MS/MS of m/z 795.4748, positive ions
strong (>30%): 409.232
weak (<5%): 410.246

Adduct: [2M+Na]+
Formula: C20H30N6O2
Instrument: Bruker timsTOF Pro 2
Collision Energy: 40 eV
Ccs: 277.3
